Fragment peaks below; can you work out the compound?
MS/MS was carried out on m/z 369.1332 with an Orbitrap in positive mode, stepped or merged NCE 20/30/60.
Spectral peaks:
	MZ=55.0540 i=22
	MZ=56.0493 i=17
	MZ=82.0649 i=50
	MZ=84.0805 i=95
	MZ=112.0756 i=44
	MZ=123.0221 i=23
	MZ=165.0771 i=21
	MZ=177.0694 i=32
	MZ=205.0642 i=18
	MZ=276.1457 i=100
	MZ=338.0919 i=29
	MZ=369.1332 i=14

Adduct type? [M+H]+
What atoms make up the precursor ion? C14H21N6O4S+
Assign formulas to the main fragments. 338.0919 C13H16N5O4S+; 276.1457 C13H18N5O2+; 177.0694 C6H13N2O2S+; 165.0771 C7H9N4O+; 123.0221 C2H7N2O2S+; 84.0805 C5H10N+; 82.0649 C5H8N+; 55.0540 C4H7+
Calculated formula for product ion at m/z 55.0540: C4H7+
Characteristic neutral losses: CH5N (methylamine) to 338.0919
Anyone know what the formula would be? C14H20N6O4S
Rings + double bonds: 8
Compound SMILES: CCOc1cnc(-c2noc(C3CCN(S(=O)(=O)NC)CC3)n2)cn1
